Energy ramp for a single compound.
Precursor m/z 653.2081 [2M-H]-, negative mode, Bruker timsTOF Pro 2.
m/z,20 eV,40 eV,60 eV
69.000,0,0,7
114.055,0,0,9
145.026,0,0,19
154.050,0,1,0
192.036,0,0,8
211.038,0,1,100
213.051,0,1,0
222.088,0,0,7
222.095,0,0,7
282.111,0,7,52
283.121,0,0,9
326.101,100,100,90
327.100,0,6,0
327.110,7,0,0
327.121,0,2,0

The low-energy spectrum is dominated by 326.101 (C16H15F3NO3-), the high-energy spectrum by 211.038 (C11H6F3O-).
1. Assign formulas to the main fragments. 326.101 C16H15F3NO3-, 282.111 C15H15F3NO-, 211.038 C11H6F3O-
2. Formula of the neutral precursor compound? C16H16F3NO3
3. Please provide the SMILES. O=C(O)C1CCCN1C(=O)C1CC1c1ccccc1C(F)(F)F
